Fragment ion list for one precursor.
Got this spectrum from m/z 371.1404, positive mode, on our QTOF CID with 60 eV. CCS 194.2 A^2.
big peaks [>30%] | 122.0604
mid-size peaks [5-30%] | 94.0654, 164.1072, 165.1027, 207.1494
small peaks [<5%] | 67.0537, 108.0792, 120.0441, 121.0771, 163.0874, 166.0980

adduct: [M+Na]+
formula: C18H24N2O3S
smiles: Cc1cc(C(=O)NCCS(=O)(=O)c2ccccc2)c(C)n1C(C)C
